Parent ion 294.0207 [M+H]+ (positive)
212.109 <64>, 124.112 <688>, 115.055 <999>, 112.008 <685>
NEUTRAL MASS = 293.0125
CANDIDATE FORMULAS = C10H12ClNO5S (+3.3 ppm), C11H2F3N5O2 (-9.0 ppm), C6H6Cl2FN9 (+9.2 ppm); 53 CHNOPSFCl formulas within 10 ppm
FORMULA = C10H12ClNO5S
GROUPS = carboxylic acid; methoxy; sulfonamide; benzene ring; aryl chloride
SMILES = COc1cc(C)c(S(=O)(=O)NCC(=O)O)cc1Cl
INSTRUMENT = Bruker timsTOF Pro 2
COLLISION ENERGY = 60 eV
CCS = 173.3
